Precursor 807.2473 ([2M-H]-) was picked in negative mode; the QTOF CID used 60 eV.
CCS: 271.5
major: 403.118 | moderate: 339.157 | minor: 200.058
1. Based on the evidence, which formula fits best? C17H20N6O4S
2. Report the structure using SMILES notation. CC(C)(C)N1CC(NC(=O)c2ccc3c(c2)S(=O)(=O)Nc2ncnn2-3)CC1=O
